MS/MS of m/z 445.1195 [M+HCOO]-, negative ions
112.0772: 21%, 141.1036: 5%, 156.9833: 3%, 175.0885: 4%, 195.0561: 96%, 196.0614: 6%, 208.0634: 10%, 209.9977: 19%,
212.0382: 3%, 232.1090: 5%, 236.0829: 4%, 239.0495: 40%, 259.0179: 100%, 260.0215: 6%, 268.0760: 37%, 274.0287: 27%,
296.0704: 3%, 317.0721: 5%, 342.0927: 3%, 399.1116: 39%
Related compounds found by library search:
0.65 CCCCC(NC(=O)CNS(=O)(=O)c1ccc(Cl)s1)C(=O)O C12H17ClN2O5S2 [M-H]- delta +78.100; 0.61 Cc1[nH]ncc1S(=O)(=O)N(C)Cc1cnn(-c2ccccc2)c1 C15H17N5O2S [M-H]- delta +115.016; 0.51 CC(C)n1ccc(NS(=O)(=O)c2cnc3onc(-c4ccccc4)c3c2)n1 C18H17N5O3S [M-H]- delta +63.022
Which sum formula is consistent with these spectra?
C19H20N4O4S
MS2 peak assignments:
399.1116 C19H19N4O4S-, 274.0287 C12H8N3O3S-, 268.0760 C11H14N3O3S-, 259.0179 C12H7N2O3S-, 209.9977 C7H4N3O3S-, 195.0561 C12H7N2O-, 141.1036 C7H13N2O-, 112.0772 C6H10NO-
Which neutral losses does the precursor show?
CH2O2 (formic acid from the adduct) to 399.1116
Which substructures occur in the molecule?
amide, sulfonamide, benzene ring, pyridine, pyrrolidine
Enter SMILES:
CNC(=O)C1(C)CCN(S(=O)(=O)c2cnc3onc(-c4ccccc4)c3c2)C1
Instrument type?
Bruker timsTOF Pro 2
Collision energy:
40 eV
Collision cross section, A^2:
193.1
